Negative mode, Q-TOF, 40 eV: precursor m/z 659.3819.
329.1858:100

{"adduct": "[2M-H]-", "neutral_mass": "330.1943", "formula": "C19H26N2O3", "rdbe": "8"}
